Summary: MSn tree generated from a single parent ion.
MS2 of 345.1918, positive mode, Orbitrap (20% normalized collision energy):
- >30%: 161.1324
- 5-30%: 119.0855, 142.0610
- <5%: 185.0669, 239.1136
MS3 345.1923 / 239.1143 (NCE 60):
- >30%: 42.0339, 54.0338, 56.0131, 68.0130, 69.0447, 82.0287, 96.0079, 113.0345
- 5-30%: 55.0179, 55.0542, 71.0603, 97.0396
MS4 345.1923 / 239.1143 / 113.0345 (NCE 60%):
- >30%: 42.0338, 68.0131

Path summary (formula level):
C18H25N4O3+, minus C8H10 gives C10H15N4O3+, minus C6H10N2O gives C4H5N2O2+
ADDUCT: [M+H]+
FORMULA: C18H24N4O3
SMILES: CCc1ccc(C(NC(=O)N2CC3(C2)NC(=O)NC3=O)C(C)C)cc1
